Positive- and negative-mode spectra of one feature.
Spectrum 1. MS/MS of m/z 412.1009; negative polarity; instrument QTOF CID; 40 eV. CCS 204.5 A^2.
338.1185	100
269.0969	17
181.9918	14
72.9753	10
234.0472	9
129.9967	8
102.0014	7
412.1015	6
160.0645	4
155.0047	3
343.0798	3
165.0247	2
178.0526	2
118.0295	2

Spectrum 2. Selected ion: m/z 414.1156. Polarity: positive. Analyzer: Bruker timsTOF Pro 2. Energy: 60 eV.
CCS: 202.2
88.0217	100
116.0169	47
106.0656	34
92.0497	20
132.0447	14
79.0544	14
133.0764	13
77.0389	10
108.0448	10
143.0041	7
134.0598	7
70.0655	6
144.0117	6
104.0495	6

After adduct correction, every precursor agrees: 413.1082 from 412.1009 as [M-H]-, 413.1083 from 414.1156 as [M+H]+.
- Which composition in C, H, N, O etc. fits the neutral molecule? C17H23N3O5S2
- Annotate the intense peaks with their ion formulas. from the [M+H]+ precursor, 132.0447 C8H6NO+; 116.0169 C4H6NOS+; 106.0656 C7H8N+; 92.0497 C6H6N+; 88.0217 C3H6NS+
- Translate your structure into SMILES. CC1CN(S(=O)(=O)c2ccc(NC(=O)CN3CSCC3=O)cc2)CC(C)O1
